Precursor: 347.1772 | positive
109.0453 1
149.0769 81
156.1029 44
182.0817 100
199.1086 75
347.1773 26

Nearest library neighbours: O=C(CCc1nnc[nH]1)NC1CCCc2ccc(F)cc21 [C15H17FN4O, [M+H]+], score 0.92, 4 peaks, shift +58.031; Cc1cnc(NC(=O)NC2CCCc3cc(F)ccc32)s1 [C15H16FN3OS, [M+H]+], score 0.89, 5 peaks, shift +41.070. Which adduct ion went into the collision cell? [M+H]+. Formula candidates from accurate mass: C12H29ClFN4O2P (-0.4 ppm), C19H23FN2O3 (+1.9 ppm), C18H28ClFO3 (-3.4 ppm), C19H23F5 (-6.0 ppm); 57 CHNOPSFCl formulas within 10 ppm. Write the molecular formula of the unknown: C19H23FN2O3. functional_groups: lactone, urea, benzene ring, piperidine, aryl fluoride. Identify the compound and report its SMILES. O=C(NC1CCCc2cc(F)ccc21)N1CCC2(CCOC2=O)CC1. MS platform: Bruker timsTOF Pro 2. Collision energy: 20 eV. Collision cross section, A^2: 180.2.
